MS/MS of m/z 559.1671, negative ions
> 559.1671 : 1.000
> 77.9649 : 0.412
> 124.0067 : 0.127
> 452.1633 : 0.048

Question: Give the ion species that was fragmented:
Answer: [M-H]-
Question: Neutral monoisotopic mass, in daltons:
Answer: 560.1763
Question: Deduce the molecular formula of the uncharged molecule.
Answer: C26H32N4O6S2
Question: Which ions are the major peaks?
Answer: 452.1633 C24H26N3O4S-, 77.9649 NO2S-
Question: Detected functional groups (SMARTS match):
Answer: amide, methoxy, sulfonamide, benzene ring, thiazole
Question: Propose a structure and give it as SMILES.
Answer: CCNS(=O)(=O)NC(=O)c1csc(CN(CCCc2ccccc2)C(=O)c2cc(OC)c(C)c(OC)c2)n1
Question: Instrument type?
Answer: Orbitrap ID-X
Question: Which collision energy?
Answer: 20% (normalized)
